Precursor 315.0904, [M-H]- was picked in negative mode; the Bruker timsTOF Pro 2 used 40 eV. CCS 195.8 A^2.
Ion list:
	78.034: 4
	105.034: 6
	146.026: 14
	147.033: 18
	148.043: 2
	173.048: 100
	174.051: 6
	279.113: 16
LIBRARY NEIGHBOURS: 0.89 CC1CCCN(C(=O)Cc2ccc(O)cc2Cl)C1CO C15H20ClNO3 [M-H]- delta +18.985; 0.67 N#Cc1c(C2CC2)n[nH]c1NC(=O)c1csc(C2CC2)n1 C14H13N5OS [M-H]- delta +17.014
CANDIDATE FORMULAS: C17H17ClN2O2 (-0.6 ppm), C8H21N4O5PS (+2.1 ppm), C10H19F3N4S2 (-8.4 ppm), C10H20O11 (-9.1 ppm), C17H16O6 (+9.5 ppm); 60 CHNOPSFCl formulas within 10 ppm
FORMULA: C17H17ClN2O2
PRECURSOR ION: C17H16ClN2O2-
FRAGMENTS: 279.113 C17H15N2O2-, 146.026 C8H4NO2-, 105.034 C7H5O-
NEUTRAL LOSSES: ClH (hydrogen chloride) to 279.113
GROUPS: amide; phenol; benzene ring; pyridine; pyrrolidine; aryl chloride
SMILES: c1cc(O)cc(Cl)c1CC(=O)N1CCCC1c1ccncc1
